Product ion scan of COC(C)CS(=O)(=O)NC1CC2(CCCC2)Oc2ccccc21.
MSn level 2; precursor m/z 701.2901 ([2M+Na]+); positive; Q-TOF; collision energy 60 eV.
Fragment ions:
#;质荷比;相对强度;归属
1;187.112;999;
2;176.035;907;C4H11NNaO3S+
3;159.081;36;C11H11O+
4;145.065;59;C10H9O+
5;119.049;132;C8H7O+
6;107.050;149;C7H7O+
Collision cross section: 259.2
